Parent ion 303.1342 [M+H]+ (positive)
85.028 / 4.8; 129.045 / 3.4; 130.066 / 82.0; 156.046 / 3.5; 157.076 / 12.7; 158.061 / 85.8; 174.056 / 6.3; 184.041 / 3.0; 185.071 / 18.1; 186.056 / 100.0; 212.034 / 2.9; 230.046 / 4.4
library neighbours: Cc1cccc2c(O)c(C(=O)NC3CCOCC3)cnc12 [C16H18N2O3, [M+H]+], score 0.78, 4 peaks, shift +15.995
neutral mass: 302.1267
formula: C16H18N2O4
precursor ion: C16H19N2O4+
groups: carboxylic acid, lactam, benzene ring
smiles: CC(C)CN1C(=O)c2ccccc2N2C(=O)CCC12C(=O)O
instrument: Bruker timsTOF Pro 2
collision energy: 40 eV
ccs: 164.1
